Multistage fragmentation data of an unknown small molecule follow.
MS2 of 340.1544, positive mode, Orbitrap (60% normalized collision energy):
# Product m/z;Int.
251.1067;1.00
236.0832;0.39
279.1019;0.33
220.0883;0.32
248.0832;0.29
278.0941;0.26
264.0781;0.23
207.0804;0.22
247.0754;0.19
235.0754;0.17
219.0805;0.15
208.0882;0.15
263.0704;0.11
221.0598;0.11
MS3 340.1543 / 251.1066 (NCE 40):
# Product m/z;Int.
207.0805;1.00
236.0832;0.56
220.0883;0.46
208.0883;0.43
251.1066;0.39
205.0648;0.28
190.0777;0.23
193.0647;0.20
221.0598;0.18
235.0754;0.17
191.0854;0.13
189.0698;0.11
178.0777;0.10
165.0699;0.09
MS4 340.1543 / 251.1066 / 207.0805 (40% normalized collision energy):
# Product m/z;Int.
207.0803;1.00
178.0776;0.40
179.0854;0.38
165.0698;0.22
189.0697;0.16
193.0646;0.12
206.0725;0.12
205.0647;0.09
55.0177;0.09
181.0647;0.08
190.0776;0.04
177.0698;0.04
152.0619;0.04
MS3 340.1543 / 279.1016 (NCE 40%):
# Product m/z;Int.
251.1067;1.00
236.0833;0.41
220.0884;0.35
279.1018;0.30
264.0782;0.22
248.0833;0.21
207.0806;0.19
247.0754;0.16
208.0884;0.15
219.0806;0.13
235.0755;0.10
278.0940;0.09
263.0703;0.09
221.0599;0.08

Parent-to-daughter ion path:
C20H22NO4+, minus C3H7NO2 gives C17H15O2+, minus C2H4O gives C15H11O+
C20H22NO4+, minus C2H7NO gives C18H15O3+
Selected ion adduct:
[M+H]+
Empirical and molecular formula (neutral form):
C20H21NO4
Which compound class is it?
Aporphines
Compound:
L-dicentrine
Output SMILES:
COc1cc2c(cc1OC)-c1c3c(cc4c1C(C2)N(C)CC4)OCO3
